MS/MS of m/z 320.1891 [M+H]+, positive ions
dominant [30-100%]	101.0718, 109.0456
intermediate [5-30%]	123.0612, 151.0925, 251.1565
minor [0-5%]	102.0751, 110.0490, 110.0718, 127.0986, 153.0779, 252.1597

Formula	C16H22FN5O
Fragments	251.1565 C14H20FN2O+, 151.0925 C10H12F+, 123.0612 C8H8F+, 109.0456 C7H6F+, 101.0718 C4H9N2O+
Diagnostic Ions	109.0456 = fluorobenzyl
Groups	urea; benzene ring; aryl fluoride
Smiles	CC(Cn1cncn1)NC(=O)NCC(C)(C)c1ccc(F)cc1
Name	1-[2-(4-fluorophenyl)-2-methylpropyl]-3-[1-(1H-1,2,4-triazol-1-yl)propan-2-yl]urea
Instrument	Bruker timsTOF Pro 2
Collision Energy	40 eV
Ccs	169.3
